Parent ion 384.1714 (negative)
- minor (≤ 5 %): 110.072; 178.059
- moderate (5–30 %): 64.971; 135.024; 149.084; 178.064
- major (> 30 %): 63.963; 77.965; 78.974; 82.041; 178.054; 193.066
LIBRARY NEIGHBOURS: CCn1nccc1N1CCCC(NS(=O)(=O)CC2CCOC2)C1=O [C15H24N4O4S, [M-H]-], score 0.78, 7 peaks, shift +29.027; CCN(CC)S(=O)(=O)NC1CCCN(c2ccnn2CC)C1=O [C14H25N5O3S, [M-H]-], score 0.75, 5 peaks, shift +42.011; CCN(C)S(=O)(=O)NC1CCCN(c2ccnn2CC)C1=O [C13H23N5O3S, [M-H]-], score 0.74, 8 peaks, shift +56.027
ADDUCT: [M-H]-
CANDIDATE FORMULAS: C16H27N5O4S (+0.8 ppm), C14H32N3O5PS (-3.5 ppm), C13H29Cl2N7O2 (+7.0 ppm), C11H25F2N9O2S (-8.6 ppm); 75 CHNOPSFCl formulas within 10 ppm
FORMULA: C16H27N5O4S
PRECURSOR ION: C16H26N5O4S-
FRAGMENTS: 178.054 C6H12NO3S-, 82.041 C3H4N3-, 78.974 HNO2S-, 77.965 NO2S-, 63.963 O2S-
SMILES: CCn1nccc1N1CCCC(NS(=O)(=O)N2CC(C)OC(C)C2)C1=O
INSTRUMENT: Bruker timsTOF Pro 2
COLLISION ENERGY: 60 eV
CCS: 189.6
